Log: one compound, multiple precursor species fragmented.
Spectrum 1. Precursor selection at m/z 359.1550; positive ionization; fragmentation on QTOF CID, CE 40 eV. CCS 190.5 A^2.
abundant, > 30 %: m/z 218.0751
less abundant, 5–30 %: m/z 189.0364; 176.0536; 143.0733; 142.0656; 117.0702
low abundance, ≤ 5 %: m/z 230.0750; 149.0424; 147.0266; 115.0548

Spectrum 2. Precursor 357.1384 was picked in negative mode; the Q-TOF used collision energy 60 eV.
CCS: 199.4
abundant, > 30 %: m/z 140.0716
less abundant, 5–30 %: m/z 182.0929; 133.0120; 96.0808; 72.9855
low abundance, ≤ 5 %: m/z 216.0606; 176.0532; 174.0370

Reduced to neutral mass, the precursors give 358.1477 from 359.1550 as [M+H]+, 358.1457 from 357.1384 as [M-H]-.
Chemical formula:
C18H22N4O2S
Annotate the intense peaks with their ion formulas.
from the [M-H]- precursor, 140.0716 C7H10NO2-, 96.0808 C6H10N-
Output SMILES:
CC(C)(C)C(=O)NCC(=O)Nc1nnc(C2(c3ccccc3)CC2)s1
